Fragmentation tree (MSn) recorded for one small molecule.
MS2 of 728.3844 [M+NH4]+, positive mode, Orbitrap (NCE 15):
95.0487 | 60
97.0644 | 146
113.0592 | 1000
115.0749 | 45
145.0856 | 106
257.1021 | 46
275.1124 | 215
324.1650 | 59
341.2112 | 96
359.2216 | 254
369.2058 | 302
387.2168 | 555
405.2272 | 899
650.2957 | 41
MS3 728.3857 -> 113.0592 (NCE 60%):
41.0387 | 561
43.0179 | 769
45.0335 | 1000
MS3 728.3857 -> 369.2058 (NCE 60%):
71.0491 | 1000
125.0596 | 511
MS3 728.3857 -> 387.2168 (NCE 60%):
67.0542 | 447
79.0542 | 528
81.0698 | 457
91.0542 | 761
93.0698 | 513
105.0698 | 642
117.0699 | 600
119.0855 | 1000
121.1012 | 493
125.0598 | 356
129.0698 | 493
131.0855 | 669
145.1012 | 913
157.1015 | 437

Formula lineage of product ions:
C36H58NO14+ -(C30H49NO12)-> C6H9O2+
C36H58NO14+ -(C13H29NO10)-> C23H29O4+
C36H58NO14+ -(C13H27NO9)-> C23H31O5+
Determine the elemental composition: C36H54O14
Structure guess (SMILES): COC1CC(OC2CCC3(C=O)C4CCC5(C)C(C6=CC(=O)OC6)CCC5(O)C4CCC3(O)C2)OC(C)C1OC1OC(CO)C(O)C(O)C1O
Best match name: Strophanthin K
